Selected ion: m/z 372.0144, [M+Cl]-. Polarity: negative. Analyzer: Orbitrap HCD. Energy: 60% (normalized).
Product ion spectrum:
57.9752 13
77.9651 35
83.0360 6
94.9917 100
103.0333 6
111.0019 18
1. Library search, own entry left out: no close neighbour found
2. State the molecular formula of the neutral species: C8H15N7O2S3
3. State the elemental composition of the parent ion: C8H15ClN7O2S3-
4. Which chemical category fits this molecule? Thiazoles
5. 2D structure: NC(N)=Nc1nc(CSCCC(N)=NS(N)(=O)=O)cs1
6. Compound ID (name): famotidine
